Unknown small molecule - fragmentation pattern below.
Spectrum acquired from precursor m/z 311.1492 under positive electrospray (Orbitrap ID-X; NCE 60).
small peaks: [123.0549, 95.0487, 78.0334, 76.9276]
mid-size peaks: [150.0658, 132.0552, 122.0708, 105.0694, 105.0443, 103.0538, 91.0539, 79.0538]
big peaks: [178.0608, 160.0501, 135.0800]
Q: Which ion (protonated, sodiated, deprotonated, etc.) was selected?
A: [M+H]+
Q: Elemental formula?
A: C17H18N4O2
Q: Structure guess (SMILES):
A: COc1cc(C)cc(CNC(=O)c2cnn3ccc(C)nc23)c1
